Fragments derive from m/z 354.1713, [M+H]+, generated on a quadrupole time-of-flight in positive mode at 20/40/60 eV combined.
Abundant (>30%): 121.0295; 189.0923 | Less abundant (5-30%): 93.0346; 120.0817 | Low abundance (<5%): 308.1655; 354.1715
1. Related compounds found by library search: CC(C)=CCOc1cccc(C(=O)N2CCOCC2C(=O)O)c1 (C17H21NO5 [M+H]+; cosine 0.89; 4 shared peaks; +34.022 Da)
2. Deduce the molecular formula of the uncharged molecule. C21H23NO4
3. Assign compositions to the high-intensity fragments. 189.0923 C12H13O2+; 121.0295 C7H5O2+; 93.0346 C6H5O+
4. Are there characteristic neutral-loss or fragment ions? 120.0817 = phenylalanine immonium
5. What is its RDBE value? 11
6. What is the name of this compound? (2R)-2-{[3-(cyclopentyloxy)phenyl]formamido}-3-phenylpropanoic acid
7. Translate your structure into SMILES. O=C(NC(Cc1ccccc1)C(=O)O)c1cccc(OC2CCCC2)c1
